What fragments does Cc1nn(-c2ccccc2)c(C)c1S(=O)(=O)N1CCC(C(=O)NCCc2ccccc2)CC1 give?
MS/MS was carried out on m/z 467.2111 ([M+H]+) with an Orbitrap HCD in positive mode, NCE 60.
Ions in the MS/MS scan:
82.0647   0.32 [C5H8N+], 84.0803   0.11 [C5H10N+], 95.0486   0.06 [C6H7O+], 105.0694   0.81 [C8H9+], 106.0647   0.15 [C7H8N+], 118.0647   1.00 [C8H8N+], 120.0800   0.04 [C8H10N+], 154.0414   0.04, 171.0915   0.17 [C11H11N2+], 173.1072   0.13 [C11H13N2+], 197.0840   0.07, 235.0536   0.60 [C11H11N2O2S+]
